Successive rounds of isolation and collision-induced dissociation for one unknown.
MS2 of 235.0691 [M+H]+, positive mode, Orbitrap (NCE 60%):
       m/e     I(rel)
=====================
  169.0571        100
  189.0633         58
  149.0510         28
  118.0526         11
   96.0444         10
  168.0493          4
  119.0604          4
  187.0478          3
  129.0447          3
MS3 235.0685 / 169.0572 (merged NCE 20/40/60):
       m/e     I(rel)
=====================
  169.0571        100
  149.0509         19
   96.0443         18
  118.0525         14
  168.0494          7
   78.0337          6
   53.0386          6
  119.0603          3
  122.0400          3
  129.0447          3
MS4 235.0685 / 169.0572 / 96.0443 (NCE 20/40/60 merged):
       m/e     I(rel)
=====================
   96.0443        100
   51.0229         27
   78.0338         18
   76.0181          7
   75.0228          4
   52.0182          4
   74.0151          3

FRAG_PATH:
C9H10F3N2O2+, minus CH3FO2 gives C8H7F2N2+
Composition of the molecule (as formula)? C9H9F3N2O2. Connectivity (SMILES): O=C(O)C1CCCn2cc(C(F)(F)F)nc21. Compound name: 2-(trifluoromethyl)-5H,6H,7H,8H-imidazo[1,2-a]pyridine-8-carboxylic acid.
